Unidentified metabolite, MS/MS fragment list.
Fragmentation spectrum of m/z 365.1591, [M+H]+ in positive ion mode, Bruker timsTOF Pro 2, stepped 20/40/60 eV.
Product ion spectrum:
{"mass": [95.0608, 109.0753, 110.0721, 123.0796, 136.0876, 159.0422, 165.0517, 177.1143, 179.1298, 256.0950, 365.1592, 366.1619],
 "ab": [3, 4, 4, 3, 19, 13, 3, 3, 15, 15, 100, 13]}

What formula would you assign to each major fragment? 256.0950 C13H13F3NO+, 159.0422 C8H6F3+, 109.0753 C6H9N2+, 95.0608 C5H7N2+
m/z 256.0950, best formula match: C13H13F3NO+
Neutral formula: C18H19F3N4O
Groups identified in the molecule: amide, aniline nitrogen, benzene ring, piperazine, pyrimidine, trifluoromethyl
Can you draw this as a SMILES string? Cc1nccc(N2CCN(C(=O)Cc3cccc(C(F)(F)F)c3)CC2)n1
